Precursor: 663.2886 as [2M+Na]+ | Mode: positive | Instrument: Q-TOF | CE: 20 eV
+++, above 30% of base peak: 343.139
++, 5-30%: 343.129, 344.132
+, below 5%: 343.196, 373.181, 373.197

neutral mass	320.1485
formula	C15H20N4O4
